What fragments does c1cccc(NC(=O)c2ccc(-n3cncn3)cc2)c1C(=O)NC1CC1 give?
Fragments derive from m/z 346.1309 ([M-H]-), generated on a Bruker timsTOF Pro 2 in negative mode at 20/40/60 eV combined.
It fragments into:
68.0254	7.4
117.0463	3.3
118.0303	2.6
143.0491	3.5
144.0568	37.0
145.0412	11.0
201.0672	8.7
227.0942	4.1
234.0678	3.6
260.0742	3.3
263.0942	3.5
288.0909	5.3
301.1103	8.9
328.1204	3.6
346.1315	100.0
